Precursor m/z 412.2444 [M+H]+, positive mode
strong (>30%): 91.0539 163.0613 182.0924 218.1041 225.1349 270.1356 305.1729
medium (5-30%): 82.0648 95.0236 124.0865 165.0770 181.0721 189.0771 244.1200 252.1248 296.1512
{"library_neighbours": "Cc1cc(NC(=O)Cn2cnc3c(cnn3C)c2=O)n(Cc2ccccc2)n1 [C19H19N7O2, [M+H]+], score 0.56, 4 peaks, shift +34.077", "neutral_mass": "411.2383", "formula": "C21H29N7O2", "instrument": "Orbitrap ID-X", "collision_energy": "NCE 60%"}
